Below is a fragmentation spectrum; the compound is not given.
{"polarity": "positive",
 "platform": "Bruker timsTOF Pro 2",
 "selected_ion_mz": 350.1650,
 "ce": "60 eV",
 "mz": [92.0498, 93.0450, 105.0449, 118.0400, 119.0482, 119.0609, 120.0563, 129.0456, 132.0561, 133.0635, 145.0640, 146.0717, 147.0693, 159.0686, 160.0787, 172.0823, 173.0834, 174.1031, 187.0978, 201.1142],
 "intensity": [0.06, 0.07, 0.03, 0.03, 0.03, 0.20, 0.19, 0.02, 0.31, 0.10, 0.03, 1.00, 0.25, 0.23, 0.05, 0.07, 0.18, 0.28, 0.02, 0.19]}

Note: [M+H]+ assumed; M = 350.1650 - 1.0073 = 349.1577 Da.
Formula: C16H23N5O2S, +1.4 ppm, RDBE 8 (one of 52 candidates at 10 ppm).
The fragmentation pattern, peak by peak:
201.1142 C11H13N4+, loss of C5H11NO2S
174.1031 C10H12N3+, loss of C6H12N2O2S
146.0717 C8H8N3+, loss of C8H16N2O2S
132.0561 C7H6N3+, loss of C9H18N2O2S
120.0563 C6H6N3+, loss of C10H18N2O2S
Fragment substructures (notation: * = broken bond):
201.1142 *C1CCCN(c2nccn3cncc23)C1
120.0563 *c1nccn2cncc12
Confirmed: O=S(=O)(NC1CCCC1)C1CCCN(c2nccn3cncc23)C1 (C16H23N5O2S).
